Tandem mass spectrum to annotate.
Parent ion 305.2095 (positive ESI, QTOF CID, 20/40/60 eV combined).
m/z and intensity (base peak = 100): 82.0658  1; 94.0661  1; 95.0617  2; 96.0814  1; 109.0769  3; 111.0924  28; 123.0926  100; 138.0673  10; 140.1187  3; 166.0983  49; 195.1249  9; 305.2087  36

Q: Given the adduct [M+H]+, what is the neutral mass? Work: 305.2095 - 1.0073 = 304.2022 Da.
How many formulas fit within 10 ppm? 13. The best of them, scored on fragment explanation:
C12H25FN6O2 -0.3 ppm, 67%
C13H29N4O2P -1.9 ppm, 67%
C15H24N6O +3.5 ppm, 100%
C12H28N6OS -7.6 ppm, 67%
Selected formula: C15H24N6O (error +3.5 ppm, RDBE 7).
MS2 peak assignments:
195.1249 C9H15N4O+, loss of C6H10N2
166.0983 C8H12N3O+, loss of C7H13N3
140.1187 C7H14N3+, loss of C8H11N3O
138.0673 C6H8N3O+, loss of C9H17N3
123.0926 C7H11N2+, loss of C8H14N4O
111.0924 C6H11N2+, loss of C9H14N4O
Fragments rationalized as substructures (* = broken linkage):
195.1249 *CNC(=O)Nc1c(C)nn(CC)c1C
138.0673 *C(=O)Nc1c(C)nn(*)c1C
111.0924 *c1c(C)nn(C)c1C
The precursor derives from 3-(1-ethyl-3,5-dimethyl-1H-pyrazol-4-yl)-1-[(1,3,5-trimethyl-1H-pyrazol-4-yl)methyl]urea (C15H24N6O), SMILES CCn1nc(C)c(NC(=O)NCc2c(C)nn(C)c2C)c1C.
